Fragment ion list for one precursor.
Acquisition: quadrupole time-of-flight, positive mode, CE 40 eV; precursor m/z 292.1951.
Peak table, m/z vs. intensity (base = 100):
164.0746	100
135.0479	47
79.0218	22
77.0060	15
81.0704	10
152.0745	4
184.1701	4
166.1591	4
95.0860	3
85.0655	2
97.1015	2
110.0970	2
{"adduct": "[M+H]+", "neutral_mass": "291.1868", "precursor_ion": "C14H30NO3S+", "fragments": "184.1701 C11H22NO+, 166.1591 C11H20N+, 164.0746 C6H14NO2S+, 152.0745 C5H14NO2S+, 135.0479 C5H11O2S+, 81.0704 C6H9+, 79.0218 C2H7OS+, 77.0060 C2H5OS+", "formula": "C14H29NO3S", "rdbe": "1", "groups": "secondary amine", "smiles": "CCS(=O)(=O)CC(C)NCC1CCOC1C(C)(C)C"}
